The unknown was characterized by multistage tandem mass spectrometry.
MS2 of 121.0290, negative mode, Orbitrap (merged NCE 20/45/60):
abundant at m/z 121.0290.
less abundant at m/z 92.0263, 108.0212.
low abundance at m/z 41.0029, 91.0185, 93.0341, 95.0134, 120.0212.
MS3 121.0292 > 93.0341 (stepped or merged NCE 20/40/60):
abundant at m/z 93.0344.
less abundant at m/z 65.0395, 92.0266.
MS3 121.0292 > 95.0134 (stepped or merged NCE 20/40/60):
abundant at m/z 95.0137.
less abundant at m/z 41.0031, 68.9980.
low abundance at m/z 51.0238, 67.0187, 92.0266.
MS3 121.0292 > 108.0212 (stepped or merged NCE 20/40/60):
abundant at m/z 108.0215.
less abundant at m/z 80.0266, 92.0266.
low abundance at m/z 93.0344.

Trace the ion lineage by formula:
C7H5O2- -(CO)-> C6H5O-
C7H5O2- -(C2H2)-> C5H3O2-
C7H5O2- -(CH)-> C6H4O2-
Adduct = [M-H]-
Formula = C7H6O2
Smiles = O=Cc1ccc(O)cc1
Name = 4-hydroxybenzaldehyde
